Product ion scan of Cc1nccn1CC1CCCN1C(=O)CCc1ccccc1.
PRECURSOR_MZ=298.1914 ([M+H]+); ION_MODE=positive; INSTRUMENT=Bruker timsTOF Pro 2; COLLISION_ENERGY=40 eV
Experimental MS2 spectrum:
84.0811 34 C5H10N+
91.0544 19 C7H7+
105.0701 12 C8H9+
125.0839 3 C7H11NO+
216.1393 100 C14H18NO+
